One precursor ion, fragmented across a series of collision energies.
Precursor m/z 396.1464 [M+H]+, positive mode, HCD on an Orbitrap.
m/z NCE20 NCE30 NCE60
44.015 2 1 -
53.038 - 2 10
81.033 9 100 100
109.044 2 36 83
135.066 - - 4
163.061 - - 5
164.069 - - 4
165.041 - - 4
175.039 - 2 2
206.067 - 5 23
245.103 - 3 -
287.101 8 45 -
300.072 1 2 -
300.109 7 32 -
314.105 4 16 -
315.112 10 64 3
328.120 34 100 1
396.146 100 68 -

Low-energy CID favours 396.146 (C20H19FN5O3+), whereas high-energy CID favours 81.033 (C5H5O+).
Q: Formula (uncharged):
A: C20H18FN5O3
Q: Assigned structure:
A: Cn1c(=O)n(Cc2ccccc2F)c(=O)c2c1nc1n2CCN1Cc1ccco1
